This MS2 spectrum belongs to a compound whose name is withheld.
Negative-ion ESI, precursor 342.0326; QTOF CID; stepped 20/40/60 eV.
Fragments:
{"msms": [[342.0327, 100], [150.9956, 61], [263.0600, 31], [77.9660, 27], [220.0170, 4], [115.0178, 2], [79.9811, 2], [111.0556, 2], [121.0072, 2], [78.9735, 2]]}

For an [M-H]- ion, the uncharged species has mass 342.0326 + 1.0073 = 343.0399 Da.
Mass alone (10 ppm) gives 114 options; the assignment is C13H14ClN3O4S, error +1.5 ppm, RDBE 8.
Reading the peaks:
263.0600 C13H12ClN2O2-, loss of HNO2S
220.0170 C11H7ClNO2-, loss of C2H6N2O2S
150.9956 C8H4ClO-, loss of C5H9N3O3S
77.9660 NO2S-, loss of C13H13ClN2O2
Matched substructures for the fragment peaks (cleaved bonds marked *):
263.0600 *N1CCN(C(=O)c2cc3cc(Cl)ccc3o2)CC1
150.9956 *c1cc2cc(Cl)ccc2o1
77.9660 *S(N)(=O)=O
It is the C13H14ClN3O4S compound drawn as N1(S(N)(=O)=O)CCN(C(=O)c2cc3cc(Cl)ccc3o2)CC1.
